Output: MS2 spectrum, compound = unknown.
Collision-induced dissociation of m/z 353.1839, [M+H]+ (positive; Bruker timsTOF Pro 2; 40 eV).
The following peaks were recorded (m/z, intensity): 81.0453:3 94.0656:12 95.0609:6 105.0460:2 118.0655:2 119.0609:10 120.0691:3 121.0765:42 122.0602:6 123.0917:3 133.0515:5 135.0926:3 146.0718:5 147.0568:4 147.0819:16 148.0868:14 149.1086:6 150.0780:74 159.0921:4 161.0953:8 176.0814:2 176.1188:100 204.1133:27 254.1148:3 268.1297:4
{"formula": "C17H20N8O", "smiles": "Cn1nccc1C1C(Nc2ncnc3c2cnn3C)CC(=O)N1C1CC1"}
